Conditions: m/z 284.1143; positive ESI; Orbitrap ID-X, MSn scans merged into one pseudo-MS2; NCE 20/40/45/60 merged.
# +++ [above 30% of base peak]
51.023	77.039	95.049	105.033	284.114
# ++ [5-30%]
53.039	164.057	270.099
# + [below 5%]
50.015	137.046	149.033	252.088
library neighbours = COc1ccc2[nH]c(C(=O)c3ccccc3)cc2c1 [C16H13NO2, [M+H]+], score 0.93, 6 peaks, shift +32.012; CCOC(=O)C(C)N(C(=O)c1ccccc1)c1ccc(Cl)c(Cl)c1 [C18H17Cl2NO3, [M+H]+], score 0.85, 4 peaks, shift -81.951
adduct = [M+H]+
formula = C14H13N5O2
precursor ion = C14H14N5O2+
groups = methoxy; benzene ring; pyrimidine
name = 2-(methoxymethyl)-5-(5-phenyl-1,2,4-oxadiazol-3-yl)pyrimidin-4-amine
smiles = COCc1ncc(-c2noc(-c3ccccc3)n2)c(N)n1
